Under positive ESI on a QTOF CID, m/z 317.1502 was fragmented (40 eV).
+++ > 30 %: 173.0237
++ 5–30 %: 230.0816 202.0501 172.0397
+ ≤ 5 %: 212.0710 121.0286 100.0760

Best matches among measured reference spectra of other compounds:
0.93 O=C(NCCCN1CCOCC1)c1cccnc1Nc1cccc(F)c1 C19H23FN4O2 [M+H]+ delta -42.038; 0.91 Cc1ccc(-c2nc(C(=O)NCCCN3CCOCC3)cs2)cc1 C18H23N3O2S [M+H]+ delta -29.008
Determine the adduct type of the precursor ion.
[M+H]+
What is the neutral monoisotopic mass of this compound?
316.1423
Which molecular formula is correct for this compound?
C17H20N2O4
Proposed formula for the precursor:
C17H21N2O4+
Losses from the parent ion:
C4H9NO (morpholine) to 230.0816
Substructures:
amide, tertiary amine, benzene ring, morpholine
SMILES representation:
O=C(NCCCN1CCOCC1)c1coc2ccccc2c1=O
